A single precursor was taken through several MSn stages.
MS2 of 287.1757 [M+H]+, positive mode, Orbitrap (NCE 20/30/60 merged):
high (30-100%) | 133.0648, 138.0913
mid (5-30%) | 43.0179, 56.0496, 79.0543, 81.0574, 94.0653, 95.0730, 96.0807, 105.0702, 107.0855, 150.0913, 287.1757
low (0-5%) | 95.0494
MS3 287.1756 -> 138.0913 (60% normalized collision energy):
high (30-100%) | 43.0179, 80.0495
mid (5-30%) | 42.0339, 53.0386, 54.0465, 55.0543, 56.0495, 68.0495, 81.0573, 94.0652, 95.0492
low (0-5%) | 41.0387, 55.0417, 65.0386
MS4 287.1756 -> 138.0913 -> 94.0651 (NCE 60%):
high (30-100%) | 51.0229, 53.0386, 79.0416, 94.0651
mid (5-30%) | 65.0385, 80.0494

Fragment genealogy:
C17H23N2O2+ -(C9H11NO)-> C8H12NO+ -(C2H4O)-> C6H8N+
{"formula": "C17H22N2O2", "smiles": "CCC(NC(=O)c1ccc(C)cc1C)c1c(C)noc1C"}
